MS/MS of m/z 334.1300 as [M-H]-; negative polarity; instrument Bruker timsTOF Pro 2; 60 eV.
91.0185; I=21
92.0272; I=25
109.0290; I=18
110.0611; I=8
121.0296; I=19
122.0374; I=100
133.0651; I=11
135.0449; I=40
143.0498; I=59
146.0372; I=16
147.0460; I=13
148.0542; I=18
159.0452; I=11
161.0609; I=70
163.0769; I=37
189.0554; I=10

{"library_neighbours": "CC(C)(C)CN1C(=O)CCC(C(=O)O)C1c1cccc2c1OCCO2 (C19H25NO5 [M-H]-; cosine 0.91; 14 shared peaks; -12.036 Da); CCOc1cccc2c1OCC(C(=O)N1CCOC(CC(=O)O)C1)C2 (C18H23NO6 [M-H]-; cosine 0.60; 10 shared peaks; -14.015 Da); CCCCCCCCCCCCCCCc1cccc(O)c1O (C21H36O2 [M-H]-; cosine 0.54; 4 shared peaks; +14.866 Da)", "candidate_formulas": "C17H21NO6 (+1.2 ppm), C11H23F2NO8 (-5.7 ppm), C12H19F2N5O4 (-9.7 ppm); 50 CHNOPSFCl formulas within 10 ppm", "formula": "C17H21NO6", "name": "2-(2,3-dihydro-1,4-benzodioxin-5-yl)-1-(2-methoxyethyl)-6-oxopiperidine-3-carboxylic acid", "smiles": "C1COc2c(cccc2C2C(C(=O)O)CCC(=O)N2CCOC)O1"}
